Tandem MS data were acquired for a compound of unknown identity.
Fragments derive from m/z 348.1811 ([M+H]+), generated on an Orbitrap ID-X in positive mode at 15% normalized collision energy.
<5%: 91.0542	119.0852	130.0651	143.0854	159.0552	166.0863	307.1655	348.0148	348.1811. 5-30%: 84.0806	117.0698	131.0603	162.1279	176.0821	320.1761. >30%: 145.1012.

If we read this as [M+H]+, the neutral should be 348.1811 - 1.0073 = 347.1738 Da.
5 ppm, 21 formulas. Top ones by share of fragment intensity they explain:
C12H25N7O3S -0.4 ppm, 81%
C15H21F4N5 +1.5 ppm, 78%
C19H25NO5 +1.6 ppm, 75%
C20H21N5O -2.3 ppm, 98%
C12H23ClFN9 -3.1 ppm, 94%
Best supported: C20H21N5O, mass error -2.3 ppm, RDBE 13.
Explaining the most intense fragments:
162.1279 C11H16N+, loss of C9H6N4O
145.1012 C11H13+, loss of C9H9N5O
117.0698 C9H9+, loss of C11H13N5O
84.0806 C5H10N+, loss of C15H12N4O
Q: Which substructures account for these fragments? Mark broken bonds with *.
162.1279 *NC1CC(C)(c2ccccc2)C1
145.1012 *C1CC(C)(c2ccccc2)C1
84.0806 *NC1CC(*)(C)C1
Assigned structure CC1(c2ccccc2)CC(NC(=O)Cc2ccc(-n3cnnn3)cc2)C1; molecular formula C20H21N5O.
Alternative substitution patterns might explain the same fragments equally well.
